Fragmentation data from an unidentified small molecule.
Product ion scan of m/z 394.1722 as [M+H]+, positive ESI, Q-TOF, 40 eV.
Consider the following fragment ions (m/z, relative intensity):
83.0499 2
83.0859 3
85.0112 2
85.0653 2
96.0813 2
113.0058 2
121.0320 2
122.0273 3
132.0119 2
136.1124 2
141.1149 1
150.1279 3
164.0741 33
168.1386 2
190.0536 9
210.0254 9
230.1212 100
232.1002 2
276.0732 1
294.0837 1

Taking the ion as [M+H]+, the neutral mass is 394.1722 - 1.0073 = 393.1649 Da.
My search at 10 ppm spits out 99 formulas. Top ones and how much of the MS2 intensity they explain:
C15H25F2N5O3S +0.8 ppm, 98%
C17H31NO5S2 +1.4 ppm, 99%
C19H28N3O2PS +2.4 ppm, 99%
Rather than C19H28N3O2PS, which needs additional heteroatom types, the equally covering C17H31NO5S2 is selected (+1.4 ppm, RDBE 3).
So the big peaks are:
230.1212 C11H20NO2S+, loss of C6H12O3S
210.0254 C6H12NO3S2+, loss of C11H20O2
190.0536 C7H12NO3S+, loss of C10H20O2S
164.0741 C6H14NO2S+, loss of C11H18O3S
150.1279 C10H16N+, loss of C7H16O5S2
Fragment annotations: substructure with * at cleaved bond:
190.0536 *C(=O)N1CCC(C)S(=O)(=O)CC1
164.0741 *N1CCC(C)S(=O)(=O)CC1
The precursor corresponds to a C17H31NO5S2 species with structure C1CN(C(=O)C(C(C)C)S(=O)(=O)C2CCCCC2)CCS(=O)(=O)C1C.
